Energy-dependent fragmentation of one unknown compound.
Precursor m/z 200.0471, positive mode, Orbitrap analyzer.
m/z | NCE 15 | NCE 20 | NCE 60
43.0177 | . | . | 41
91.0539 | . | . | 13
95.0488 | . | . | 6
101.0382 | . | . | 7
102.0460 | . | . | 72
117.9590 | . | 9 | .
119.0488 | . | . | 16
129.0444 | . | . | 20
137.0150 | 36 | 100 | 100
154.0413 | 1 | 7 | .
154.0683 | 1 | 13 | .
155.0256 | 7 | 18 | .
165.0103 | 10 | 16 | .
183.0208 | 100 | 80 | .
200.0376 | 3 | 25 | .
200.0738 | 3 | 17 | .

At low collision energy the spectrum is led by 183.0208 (C9H8ClO2+); at high energy, 137.0150 (C8H6Cl+) takes over.
adduct: [M+H]+
formula: C9H10ClNO2
smiles: CC(N)(C(=O)O)c1ccc(Cl)cc1
